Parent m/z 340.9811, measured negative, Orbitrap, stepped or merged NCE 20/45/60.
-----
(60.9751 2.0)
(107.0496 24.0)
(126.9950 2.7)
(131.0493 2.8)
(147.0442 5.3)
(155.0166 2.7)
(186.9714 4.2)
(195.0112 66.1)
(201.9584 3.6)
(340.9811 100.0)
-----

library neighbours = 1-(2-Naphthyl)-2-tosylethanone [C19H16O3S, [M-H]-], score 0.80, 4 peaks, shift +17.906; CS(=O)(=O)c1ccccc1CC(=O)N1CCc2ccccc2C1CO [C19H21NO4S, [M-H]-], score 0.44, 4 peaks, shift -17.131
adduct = [M-H]-
neutral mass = 341.9884
formula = C15H12Cl2O3S
smiles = Cc1ccc(S(=O)(=O)CC(=O)c2ccc(Cl)c(Cl)c2)cc1
